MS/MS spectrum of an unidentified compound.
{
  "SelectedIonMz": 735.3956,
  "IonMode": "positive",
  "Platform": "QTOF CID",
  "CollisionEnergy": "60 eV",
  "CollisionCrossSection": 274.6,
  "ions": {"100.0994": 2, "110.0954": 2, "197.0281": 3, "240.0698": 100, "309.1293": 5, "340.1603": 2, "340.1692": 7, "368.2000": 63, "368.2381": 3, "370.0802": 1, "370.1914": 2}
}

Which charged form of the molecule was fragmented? [2M+H]+
What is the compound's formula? C18H29N3O3S
Substructures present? amide; secondary amine; sulfonamide; benzene ring; pyrrolidine
Please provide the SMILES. CCCN(C(=O)c1cc(C)c(C)c(S(=O)(=O)N(C)C)c1)C1CCNC1
